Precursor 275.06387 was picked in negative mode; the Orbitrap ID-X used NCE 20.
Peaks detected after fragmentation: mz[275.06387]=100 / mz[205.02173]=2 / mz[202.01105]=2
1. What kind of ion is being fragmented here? [M-H]-
2. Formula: C11H11F3N2O3
3. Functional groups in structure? amide, nitro, benzene ring, trifluoromethyl
4. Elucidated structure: CC(C)C(=O)Nc1ccc([N+](=O)[O-])c(C(F)(F)F)c1
5. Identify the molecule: flutamide
